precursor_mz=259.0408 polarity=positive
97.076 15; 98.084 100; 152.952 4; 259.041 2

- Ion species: [M+H]+
- What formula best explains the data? C11H12Cl2N2O
- Peak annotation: 98.084 C5H10N2+; 97.076 C5H9N2+
- Can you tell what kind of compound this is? Halobenzenes
- So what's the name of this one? Lofexidine
- Output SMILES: CC(Oc1c(Cl)cccc1Cl)C1=NCCN1
- Instrument: Orbitrap ID-X
- Energy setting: NCE 30%
